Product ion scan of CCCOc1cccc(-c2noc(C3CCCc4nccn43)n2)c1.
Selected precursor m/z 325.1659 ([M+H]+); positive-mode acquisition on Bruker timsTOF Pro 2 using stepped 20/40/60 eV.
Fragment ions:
121.076, 100%; 325.167, 93%; 106.053, 10%; 119.061, 9%; 81.044, 5%; 135.056, 3%; 82.052, 3%; 95.061, 2%; 283.119, 2%
